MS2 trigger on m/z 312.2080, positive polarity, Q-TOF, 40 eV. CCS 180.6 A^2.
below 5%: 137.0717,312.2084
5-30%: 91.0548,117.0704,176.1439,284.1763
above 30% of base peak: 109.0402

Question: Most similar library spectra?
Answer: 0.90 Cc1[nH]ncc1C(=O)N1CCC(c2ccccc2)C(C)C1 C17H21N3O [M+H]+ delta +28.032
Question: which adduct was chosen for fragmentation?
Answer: [M+H]+
Question: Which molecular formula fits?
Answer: C19H25N3O
Question: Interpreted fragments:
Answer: 176.1439 C12H18N+; 117.0704 C9H9+; 109.0402 C5H5N2O+
Question: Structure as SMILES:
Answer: CCn1nc(C)cc1C(=O)N1CCC(c2ccccc2)C(C)C1
